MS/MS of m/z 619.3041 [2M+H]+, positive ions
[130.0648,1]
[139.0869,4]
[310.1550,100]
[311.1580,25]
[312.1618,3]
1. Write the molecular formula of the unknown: C18H19N3O2
2. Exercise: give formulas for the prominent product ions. 310.1550 C18H20N3O2+; 139.0869 C7H11N2O+
3. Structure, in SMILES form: Cc1cc(=O)n(C)cc1NC(=O)CCc1c[nH]c2ccccc12
4. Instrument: Bruker timsTOF Pro 2
5. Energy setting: 40 eV
6. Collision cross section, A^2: 258.6
